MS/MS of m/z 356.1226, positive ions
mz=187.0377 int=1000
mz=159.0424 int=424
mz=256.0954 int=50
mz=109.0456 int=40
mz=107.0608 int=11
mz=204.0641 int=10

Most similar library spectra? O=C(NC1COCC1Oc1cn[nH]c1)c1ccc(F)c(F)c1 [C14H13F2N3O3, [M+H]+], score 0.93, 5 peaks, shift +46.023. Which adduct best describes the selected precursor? [M+H]+. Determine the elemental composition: C16H16F3N3O3. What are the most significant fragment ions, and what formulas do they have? 256.0954 C13H13F3NO+, 187.0377 C9H6F3O+, 159.0424 C8H6F3+. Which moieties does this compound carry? amide, benzene ring, pyrazole, trifluoromethyl. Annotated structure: Cc1cc(C(F)(F)F)ccc1C(=O)NC1COCC1Oc1cn[nH]c1. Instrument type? Bruker timsTOF Pro 2. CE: 40 eV. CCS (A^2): 178.5.
